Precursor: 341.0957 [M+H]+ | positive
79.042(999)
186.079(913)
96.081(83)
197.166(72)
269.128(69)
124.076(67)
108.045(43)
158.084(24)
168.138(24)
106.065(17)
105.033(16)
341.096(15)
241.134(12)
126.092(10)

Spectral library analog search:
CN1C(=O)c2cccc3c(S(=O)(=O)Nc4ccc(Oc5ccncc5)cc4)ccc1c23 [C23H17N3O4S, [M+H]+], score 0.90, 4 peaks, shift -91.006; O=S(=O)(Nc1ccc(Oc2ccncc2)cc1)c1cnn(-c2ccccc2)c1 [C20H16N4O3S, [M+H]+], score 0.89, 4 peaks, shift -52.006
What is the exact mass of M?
340.0882
Formula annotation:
C18H16N2O3S
What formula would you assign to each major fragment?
186.079 C11H10N2O+, 108.045 C6H6NO+, 79.042 C5H5N+
Which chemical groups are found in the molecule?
aniline nitrogen; sulfonamide; benzene ring; pyridine
Structural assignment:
Cc1cccc(S(=O)(=O)Nc2ccc(Oc3ccncc3)cc2)c1
Which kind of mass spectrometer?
Bruker timsTOF Pro 2
Collision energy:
40 eV
Collision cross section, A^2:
190.7
